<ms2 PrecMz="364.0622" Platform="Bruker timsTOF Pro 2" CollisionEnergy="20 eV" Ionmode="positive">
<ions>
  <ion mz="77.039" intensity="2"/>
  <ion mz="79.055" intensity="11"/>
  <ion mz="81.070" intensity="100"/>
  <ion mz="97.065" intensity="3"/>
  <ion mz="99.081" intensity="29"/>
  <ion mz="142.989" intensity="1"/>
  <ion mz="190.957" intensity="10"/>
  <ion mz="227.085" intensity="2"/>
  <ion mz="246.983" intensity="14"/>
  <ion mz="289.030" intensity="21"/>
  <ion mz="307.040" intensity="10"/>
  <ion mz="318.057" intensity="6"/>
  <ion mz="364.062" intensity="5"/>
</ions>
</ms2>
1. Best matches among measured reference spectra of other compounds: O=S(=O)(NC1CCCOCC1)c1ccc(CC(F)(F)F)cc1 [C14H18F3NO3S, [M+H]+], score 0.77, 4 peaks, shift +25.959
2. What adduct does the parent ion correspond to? [M+H]+
3. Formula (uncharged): C14H18ClNO6S
4. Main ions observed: 289.030 C12H14ClO4S+, 246.983 C9H8ClO4S+, 99.081 C6H11O+, 81.070 C6H9+, 79.055 C6H7+
5. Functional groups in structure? carboxylic acid; sulfonamide; benzene ring; aryl chloride
6. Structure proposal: O=C(O)CNS(=O)(=O)c1cc(Cl)ccc1OCC1CCCCO1
